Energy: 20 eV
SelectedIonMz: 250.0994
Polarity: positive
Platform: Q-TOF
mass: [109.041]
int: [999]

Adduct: [M+H]+
Formula: C12H12FN3O2
Rdbe: 8
Smiles: COc1cc(F)ccc1NC(=O)c1cnn(C)c1
